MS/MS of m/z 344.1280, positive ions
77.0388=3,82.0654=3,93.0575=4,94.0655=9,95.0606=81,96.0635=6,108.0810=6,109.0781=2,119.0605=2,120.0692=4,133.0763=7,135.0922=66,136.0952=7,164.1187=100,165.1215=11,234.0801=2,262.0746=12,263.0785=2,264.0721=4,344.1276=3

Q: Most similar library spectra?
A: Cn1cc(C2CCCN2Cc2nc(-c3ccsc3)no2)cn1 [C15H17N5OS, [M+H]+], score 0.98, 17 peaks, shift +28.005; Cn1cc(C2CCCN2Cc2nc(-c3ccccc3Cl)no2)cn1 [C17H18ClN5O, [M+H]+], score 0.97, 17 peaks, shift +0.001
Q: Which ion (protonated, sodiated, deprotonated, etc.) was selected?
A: [M+H]+
Q: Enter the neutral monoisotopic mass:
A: 343.1200
Q: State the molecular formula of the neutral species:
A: C17H18ClN5O
Q: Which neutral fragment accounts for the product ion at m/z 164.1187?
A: C8H5ClN2O
Q: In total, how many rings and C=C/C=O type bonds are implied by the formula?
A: 11
Q: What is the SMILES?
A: Cn1cc(C2CCCN2Cc2nc(-c3cccc(Cl)c3)no2)cn1
Q: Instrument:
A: Bruker timsTOF Pro 2
Q: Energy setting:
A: 20/40/60 eV combined
Q: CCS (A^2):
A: 184.2
